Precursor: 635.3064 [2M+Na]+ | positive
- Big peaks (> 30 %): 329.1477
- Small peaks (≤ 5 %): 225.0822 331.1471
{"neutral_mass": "306.1580", "formula": "C16H22N2O4", "instrument": "Bruker timsTOF Pro 2", "collision_energy": "60 eV", "ccs": "244.8"}
